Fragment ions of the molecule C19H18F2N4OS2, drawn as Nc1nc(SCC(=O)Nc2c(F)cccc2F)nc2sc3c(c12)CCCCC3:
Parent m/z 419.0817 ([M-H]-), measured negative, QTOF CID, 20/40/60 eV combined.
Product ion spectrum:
128.032 (106)
182.072 (27)
216.060 (999)
250.047 (34)
264.063 (46)
290.043 (804)
325.093 (327)
345.098 (239)
379.068 (75)
419.081 (92)
Ion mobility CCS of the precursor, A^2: 197.9
